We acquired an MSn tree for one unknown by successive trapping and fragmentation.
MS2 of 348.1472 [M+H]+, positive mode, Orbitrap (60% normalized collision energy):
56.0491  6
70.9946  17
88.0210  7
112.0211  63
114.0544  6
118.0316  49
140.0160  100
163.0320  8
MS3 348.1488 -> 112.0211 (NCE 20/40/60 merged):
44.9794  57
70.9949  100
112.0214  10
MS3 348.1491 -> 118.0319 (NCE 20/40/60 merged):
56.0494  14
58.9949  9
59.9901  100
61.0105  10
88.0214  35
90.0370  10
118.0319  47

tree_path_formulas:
C16H22N5O2S+ -(C11H16N4O2)-> C5H6NS+
{"formula": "C16H21N5O2S", "smiles": "Cc1cc(CNC(=O)c2sc(C)nc2C)nc(N2CCOCC2)n1"}
